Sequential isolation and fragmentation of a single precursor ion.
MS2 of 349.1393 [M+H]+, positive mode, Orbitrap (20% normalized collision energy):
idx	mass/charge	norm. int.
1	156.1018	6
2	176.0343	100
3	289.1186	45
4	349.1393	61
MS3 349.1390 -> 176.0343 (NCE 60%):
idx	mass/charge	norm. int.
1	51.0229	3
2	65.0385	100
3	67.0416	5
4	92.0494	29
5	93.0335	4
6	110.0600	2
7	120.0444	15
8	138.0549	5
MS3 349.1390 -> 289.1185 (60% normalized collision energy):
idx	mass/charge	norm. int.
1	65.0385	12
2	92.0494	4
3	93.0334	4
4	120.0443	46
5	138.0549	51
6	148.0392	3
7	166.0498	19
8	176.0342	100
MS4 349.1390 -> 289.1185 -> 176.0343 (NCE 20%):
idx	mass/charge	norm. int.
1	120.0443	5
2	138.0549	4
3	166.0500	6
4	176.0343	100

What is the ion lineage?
C17H21N2O6+ -(C8H15NO3)-> C9H6NO3+
C17H21N2O6+ -(C2H4O2)-> C15H17N2O4+ -(C6H11NO)-> C9H6NO3+
1. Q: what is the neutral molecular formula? C17H20N2O6
2. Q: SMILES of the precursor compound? COC(=O)C(O)C1CCN(C(=O)c2cccc3c2oc(=O)n3C)CC1
3. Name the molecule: methyl 2-hydroxy-2-[1-(3-methyl-2-oxo-2,3-dihydro-1,3-benzoxazole-7-carbonyl)piperidin-4-yl]acetate
